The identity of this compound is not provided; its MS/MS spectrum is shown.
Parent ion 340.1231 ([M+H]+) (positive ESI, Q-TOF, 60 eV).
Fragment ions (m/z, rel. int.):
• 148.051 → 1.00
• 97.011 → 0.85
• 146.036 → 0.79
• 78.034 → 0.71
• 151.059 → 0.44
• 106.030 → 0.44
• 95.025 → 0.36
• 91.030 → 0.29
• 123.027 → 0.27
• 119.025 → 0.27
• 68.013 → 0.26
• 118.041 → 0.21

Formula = C17H17N5OS
Smiles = O=C(c1ccc(-n2cncn2)nc1)N1CCC(c2ccsc2)CC1
